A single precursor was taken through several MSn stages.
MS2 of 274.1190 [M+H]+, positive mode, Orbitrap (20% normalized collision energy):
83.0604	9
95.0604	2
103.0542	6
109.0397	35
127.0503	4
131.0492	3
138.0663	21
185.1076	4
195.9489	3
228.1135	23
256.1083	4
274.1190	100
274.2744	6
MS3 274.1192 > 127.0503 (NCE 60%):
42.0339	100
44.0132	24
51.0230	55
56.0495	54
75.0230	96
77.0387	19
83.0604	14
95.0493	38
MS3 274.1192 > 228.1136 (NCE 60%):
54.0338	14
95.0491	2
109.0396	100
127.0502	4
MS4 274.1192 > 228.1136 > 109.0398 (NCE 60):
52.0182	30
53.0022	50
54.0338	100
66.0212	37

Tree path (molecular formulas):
C14H16N3O3+ -(CH2O2)-> C13H14N3O+ -(C8H9N)-> C5H5N2O+
FORMULA: C14H15N3O3
SMILES: Cn1nccc1C(=O)NCC(C(=O)O)c1ccccc1
